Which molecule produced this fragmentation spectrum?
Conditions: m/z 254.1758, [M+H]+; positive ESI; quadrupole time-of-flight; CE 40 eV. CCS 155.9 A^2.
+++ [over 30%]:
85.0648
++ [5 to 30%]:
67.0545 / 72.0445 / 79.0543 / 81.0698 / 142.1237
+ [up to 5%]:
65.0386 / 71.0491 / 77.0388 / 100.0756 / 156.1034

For [M+H]+ the neutral molecule weighs 254.1758 - 1.0073 = 253.1685.
Filtering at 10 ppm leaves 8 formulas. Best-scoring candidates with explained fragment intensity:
C7H23N7OS +0.2 ppm, 68%
C14H23NO3 +2.9 ppm, 100%
C12H20FN5 -6.9 ppm, 95%
C8H24N5O2P +7.0 ppm, 70%
m/z 142.1237 unexplained by C12H20FN5; explained by C14H23NO3 as C8H16NO+.
Note: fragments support C14H23NO3 best. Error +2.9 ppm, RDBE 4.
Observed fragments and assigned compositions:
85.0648 C5H9O+, loss of C9H15NO2
81.0698 C6H9+, loss of C8H15NO3
79.0543 C6H7+, loss of C8H17NO3
72.0445 C3H6NO+, loss of C11H18O2
67.0545 C5H7+, loss of C9H17NO3
Interpreted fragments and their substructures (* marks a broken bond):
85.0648 *C1CCCCO1
81.0698 *CC(*)C1CCC1
79.0543 *CC(*)C1CCC1
67.0545 *C(*)C1CCC1
Candidate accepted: O=C(C1CCCCO1)N1CCOCC1C1CCC1, C14H23NO3.
